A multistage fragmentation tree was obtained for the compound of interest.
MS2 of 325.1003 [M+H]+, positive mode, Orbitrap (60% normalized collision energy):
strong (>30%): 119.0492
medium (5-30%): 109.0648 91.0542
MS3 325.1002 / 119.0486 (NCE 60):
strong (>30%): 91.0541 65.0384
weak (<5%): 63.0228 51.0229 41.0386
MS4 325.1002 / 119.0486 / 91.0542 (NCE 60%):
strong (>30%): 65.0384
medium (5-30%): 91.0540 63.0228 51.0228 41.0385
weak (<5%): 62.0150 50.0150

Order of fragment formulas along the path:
C18H17N2O2S+, minus C10H10N2OS gives C8H7O+, minus CO gives C7H7+
- Which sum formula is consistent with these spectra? C18H16N2O2S
- Report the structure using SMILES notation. Cc1ccc(C(=O)Nc2nc(COc3ccccc3)cs2)cc1
